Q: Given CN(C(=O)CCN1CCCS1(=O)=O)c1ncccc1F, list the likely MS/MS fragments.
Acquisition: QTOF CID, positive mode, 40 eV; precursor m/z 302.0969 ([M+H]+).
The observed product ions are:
+++, > 30 %: 127.068 [C6H8FN2+], 134.028 [C4H8NO2S+]. ++, 5–30 %: 112.044.
CCS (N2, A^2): 157.8
